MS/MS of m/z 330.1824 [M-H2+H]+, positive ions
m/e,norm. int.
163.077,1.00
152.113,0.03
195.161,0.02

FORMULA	C18H25N3O3
FRAGMENTS	163.077 C10H11O2+
SMILES	COc1c(C)cc(C(=O)N2CCC(N3CCNC3=O)CC2)cc1C
INSTRUMENT	Bruker timsTOF Pro 2
COLLISION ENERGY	20 eV
CCS	178.2
